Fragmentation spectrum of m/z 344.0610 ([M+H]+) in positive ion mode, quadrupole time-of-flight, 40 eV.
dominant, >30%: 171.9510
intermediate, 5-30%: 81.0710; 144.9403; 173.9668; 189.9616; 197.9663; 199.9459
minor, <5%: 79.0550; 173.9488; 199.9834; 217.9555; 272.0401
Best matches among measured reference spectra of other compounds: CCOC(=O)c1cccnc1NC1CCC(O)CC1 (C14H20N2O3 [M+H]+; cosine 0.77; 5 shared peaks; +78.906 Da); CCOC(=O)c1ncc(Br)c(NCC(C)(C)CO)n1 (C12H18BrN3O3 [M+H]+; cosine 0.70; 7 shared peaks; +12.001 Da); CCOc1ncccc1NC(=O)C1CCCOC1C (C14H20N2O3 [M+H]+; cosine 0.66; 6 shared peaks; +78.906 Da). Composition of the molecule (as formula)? C13H18BrN3O3. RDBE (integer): 6. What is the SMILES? CCOC(=O)c1ncc(Br)c(NC2CC(O)C2(C)C)n1.
